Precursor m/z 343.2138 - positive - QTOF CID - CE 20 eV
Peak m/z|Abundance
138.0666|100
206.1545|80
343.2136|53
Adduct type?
[M+H]+
Possible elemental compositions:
C19H26N4O2 (+2.8 ppm), C15H31FO7 (+3.3 ppm), C12H23FN10O (+7.3 ppm); 33 CHNOPSFCl formulas within 10 ppm
Formula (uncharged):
C19H26N4O2
Can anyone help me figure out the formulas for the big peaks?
206.1545 C13H20NO+; 138.0666 C6H8N3O+
Translate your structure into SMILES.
Cc1cc(NC(=O)N2CCC(CCc3ccc(O)cc3)CC2)n(C)n1
Common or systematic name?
N-(1,3-dimethyl-1H-pyrazol-5-yl)-4-[2-(4-hydroxyphenyl)ethyl]piperidine-1-carboxamide
